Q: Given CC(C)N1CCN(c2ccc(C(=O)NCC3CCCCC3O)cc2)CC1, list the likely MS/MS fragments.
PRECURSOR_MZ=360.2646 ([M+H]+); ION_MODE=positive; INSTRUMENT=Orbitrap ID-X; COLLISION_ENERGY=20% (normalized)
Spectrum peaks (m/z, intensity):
40.0301 / 0.02; 155.1539 / 0.12; 206.0921 / 0.04; 231.1491 / 0.05; 360.2642 / 1.00
